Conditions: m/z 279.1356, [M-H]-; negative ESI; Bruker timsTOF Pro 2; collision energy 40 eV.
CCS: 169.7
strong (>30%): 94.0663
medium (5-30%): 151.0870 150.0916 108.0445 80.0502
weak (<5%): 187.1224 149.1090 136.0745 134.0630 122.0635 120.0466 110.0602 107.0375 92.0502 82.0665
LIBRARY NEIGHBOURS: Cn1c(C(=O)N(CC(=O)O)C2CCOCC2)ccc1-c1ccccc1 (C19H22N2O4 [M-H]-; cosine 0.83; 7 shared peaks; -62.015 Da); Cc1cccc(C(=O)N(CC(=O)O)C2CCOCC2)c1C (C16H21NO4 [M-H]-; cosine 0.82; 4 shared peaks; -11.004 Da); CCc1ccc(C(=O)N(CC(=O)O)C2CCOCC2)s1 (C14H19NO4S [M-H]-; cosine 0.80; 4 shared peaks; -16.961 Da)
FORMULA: C14H20N2O4
PRECURSOR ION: C14H19N2O4-
FRAGMENTS: 151.0870 C8H11N2O-; 108.0445 C6H6NO-; 94.0663 C6H8N-; 92.0502 C6H6N-; 80.0502 C5H6N-
SMILES: Cc1ccc(C(=O)N(CC(=O)O)C2CCOCC2)n1C
NAME: 2-[1-(1,5-dimethyl-1H-pyrrol-2-yl)-N-(oxan-4-yl)formamido]acetic acid
